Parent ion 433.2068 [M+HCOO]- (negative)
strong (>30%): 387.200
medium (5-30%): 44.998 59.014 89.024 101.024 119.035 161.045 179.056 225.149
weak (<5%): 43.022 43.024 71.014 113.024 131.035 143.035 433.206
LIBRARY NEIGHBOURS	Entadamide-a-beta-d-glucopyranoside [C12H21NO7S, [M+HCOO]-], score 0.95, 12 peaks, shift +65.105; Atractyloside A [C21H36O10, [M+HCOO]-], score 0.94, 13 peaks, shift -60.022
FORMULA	C19H32O8
CLASS	Fatty Acyls / Fatty acyl glycosides
NP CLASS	Terpenoids > Apocarotenoids > Apocarotenoids(ε-)
NAME	icariside B5
SMILES	CC1=CC(=O)CC(C)(C)C1(O)CCC(C)OC1OC(CO)C(O)C(O)C1O
REPORTED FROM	Sarcandra glabra, Camellia sinensis
INSTRUMENT	Orbitrap ID-X
COLLISION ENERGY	20% (normalized)
